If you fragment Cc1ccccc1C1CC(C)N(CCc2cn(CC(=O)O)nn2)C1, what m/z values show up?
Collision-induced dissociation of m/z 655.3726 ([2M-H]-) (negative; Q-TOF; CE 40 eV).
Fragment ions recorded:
- LOW (≤ 5 %): 97.0771 131.0860 [C10H11-] 224.1444
- MID (5–30 %): 255.1871
- HIGH (> 30 %): 327.1829 [C18H23N4O2-]
CCS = 254.9
